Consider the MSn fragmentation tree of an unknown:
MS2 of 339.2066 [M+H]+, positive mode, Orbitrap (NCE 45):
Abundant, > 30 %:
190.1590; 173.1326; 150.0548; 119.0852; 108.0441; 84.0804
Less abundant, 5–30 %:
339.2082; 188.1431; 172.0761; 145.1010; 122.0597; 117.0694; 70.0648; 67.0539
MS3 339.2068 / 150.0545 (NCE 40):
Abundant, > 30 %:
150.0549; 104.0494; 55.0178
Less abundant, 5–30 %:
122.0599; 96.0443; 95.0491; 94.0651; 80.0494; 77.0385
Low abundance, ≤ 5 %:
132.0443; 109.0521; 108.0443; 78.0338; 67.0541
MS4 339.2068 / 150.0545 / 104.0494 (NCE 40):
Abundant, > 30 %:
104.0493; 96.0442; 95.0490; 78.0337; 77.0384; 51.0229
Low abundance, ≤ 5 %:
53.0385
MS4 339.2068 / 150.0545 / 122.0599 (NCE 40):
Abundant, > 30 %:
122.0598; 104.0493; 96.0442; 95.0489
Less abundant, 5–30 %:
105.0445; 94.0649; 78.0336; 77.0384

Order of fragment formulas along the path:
C21H27N2O2+, minus C13H19N gives C8H8NO2+, minus CH2O2 gives C7H6N+
C21H27N2O2+, minus C13H19N gives C8H8NO2+, minus CO gives C7H8NO+
- Neutral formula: C21H26N2O2
- Which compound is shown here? 5-{3-[3-(4-ethylphenyl)piperidin-1-yl]-3-oxopropyl}-1,2-dihydropyridin-2-one
- Molecular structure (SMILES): CCc1ccc(C2CCCN(C(=O)CCc3ccc(=O)[nH]c3)C2)cc1
